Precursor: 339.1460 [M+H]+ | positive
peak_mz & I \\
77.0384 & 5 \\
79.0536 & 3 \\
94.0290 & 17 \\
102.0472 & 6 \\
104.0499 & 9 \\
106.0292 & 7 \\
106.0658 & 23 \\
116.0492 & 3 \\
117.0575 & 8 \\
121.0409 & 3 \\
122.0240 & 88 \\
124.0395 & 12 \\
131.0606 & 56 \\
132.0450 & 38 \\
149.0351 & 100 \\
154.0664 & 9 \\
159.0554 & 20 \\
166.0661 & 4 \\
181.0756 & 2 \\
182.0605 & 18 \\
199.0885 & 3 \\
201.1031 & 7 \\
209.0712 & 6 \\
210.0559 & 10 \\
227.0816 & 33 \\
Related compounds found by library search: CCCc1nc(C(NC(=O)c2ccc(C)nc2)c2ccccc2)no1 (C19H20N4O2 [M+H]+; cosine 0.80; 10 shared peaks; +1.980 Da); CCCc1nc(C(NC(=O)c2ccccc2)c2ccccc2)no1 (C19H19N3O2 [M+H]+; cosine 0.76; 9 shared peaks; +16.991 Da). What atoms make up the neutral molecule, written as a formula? C18H18N4O3. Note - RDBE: 12. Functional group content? amide, benzene ring, pyridine. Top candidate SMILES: CCCc1nc(C(NC(=O)c2ccc(O)nc2)c2ccccc2)no1. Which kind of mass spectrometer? Bruker timsTOF Pro 2. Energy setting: 40 eV. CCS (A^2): 196.3.
